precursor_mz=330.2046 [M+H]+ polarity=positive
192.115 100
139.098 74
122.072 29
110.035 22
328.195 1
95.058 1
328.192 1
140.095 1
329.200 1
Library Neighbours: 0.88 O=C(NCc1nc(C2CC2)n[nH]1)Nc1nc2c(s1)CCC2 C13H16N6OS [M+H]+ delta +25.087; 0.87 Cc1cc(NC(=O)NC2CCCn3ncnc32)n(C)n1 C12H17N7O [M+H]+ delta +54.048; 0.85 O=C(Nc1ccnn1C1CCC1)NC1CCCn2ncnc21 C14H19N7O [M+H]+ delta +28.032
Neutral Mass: 329.1964
Formula: C16H23N7O
Precursor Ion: C16H24N7O+
Fragments: 192.115 C10H14N3O+, 139.098 C6H11N4+, 122.072 C6H8N3+, 110.035 C4H4N3O+
Groups: urea; pyrazole; pyrimidine
Smiles: O=C(NCCNc1ncccn1)Nc1ccnn1C1CCCCC1
Instrument: Bruker timsTOF Pro 2
Collision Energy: 20 eV
Ccs: 184.3
